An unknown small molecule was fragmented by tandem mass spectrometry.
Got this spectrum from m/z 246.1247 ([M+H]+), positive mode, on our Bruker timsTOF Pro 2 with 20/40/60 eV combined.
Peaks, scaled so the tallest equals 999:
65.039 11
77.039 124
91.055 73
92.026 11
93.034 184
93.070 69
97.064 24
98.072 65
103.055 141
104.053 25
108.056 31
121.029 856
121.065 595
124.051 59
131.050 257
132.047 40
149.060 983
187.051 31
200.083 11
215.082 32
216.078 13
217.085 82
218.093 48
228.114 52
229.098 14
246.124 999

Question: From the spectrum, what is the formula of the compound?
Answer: C13H15N3O2
Question: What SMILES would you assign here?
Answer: CCOc1ccccc1C(=O)Nc1cnn(C)c1
